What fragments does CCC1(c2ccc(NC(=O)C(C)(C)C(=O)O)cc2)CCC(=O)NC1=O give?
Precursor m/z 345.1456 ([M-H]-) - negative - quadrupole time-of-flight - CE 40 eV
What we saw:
188.107:6[C12H14NO-] 202.075:100[C11H10N2O2-] 231.114:18[C13H15N2O2-]
CCS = 249.7
